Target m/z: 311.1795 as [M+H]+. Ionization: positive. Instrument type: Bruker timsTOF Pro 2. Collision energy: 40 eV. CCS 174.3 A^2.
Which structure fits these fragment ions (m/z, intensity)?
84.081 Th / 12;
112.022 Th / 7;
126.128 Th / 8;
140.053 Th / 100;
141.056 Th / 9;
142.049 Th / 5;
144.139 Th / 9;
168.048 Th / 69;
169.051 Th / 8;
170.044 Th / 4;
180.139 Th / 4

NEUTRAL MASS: 310.1715
PRECURSOR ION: C16H27N2O2S+
FRAGMENTS: 168.048 C8H10NOS+; 144.139 C8H18NO+; 140.053 C7H10NS+; 126.128 C8H16N+; 84.081 C5H10N+
DIAGNOSTIC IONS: 84.081 = tetrahydropyridinium (piperidine type)
FORMULA: C16H26N2O2S
RDBE: 5
GROUPS: amide, alcohol, piperidine, thiazole
SMILES: Cc1csc(CCCC(=O)N2CCCCC2CC(C)O)n1
